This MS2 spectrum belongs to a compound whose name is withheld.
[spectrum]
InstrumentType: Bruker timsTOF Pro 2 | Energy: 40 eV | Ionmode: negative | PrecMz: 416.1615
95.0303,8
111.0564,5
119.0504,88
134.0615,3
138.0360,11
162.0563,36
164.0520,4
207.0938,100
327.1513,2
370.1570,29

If [M+HCOO]- is correct, the neutral compound is 416.1615 - 44.9982 = 371.1633 Da.
Mass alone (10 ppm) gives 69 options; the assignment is C20H22FN3O3, error -3.3 ppm, RDBE 11.
Assign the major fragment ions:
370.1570 C20H21FN3O3-, loss of formic acid from the adduct (CH2O2)
207.0938 C11H12FN2O-, loss of C10H11NO4
162.0563 C9H8NO2-, loss of C12H15FN2O3
138.0360 C7H5FNO-, loss of C14H18N2O4
119.0504 C8H7O-, loss of C13H16FN3O4
111.0564 C5H7N2O-, loss of C16H16FNO4
95.0303 C6H4F-, loss of C15H19N3O5
Conclusion: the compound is CC(NC(=O)N1CCN(C(=O)c2cccc(F)c2)CC1)c1cccc(O)c1, formula C20H22FN3O3.
Closely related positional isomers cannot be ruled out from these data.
